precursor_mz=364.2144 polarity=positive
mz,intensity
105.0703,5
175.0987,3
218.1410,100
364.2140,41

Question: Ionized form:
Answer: [M+H]+
Question: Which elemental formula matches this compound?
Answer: C21H25N5O
Question: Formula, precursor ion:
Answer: C21H26N5O+
Question: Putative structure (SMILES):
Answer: C1CN(c2nnc(C)c(C)c2C#N)CCN1C(=O)CC(C)c1ccccc1
Question: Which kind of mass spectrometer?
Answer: Bruker timsTOF Pro 2
Question: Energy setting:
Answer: 20 eV
Question: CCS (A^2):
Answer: 181.9
